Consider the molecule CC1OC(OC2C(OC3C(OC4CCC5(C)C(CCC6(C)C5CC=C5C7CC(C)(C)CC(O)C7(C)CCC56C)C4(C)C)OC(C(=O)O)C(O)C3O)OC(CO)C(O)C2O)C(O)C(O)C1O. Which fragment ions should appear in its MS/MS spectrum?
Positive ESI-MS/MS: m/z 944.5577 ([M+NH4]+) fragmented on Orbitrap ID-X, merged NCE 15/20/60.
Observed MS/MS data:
- Moderate (5 to 30%): 339.0922 / 147.0648 / 85.0281 / 95.0853
- Major (over 30%): 425.3780 / 309.1181 / 129.0542 / 323.0973
